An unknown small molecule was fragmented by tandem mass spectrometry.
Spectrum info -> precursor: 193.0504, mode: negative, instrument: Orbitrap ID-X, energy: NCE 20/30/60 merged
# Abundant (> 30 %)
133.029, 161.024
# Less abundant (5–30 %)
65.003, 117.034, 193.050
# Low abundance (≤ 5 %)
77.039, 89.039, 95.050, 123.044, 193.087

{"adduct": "[M-H]-", "neutral_losses": "CH4O (methanol) to 161.024", "formula": "C10H10O4", "class": "Phenylpropanoids and polyketides > Cinnamic acids and derivatives", "np_class": "Shikimates and Phenylpropanoids / Phenylpropanoids (C6-C3) / Cinnamic acids and derivatives", "smiles": "COC(=O)C=Cc1cc(O)ccc1O", "name": "Methyl 2,5-dihydroxycinnamate"}
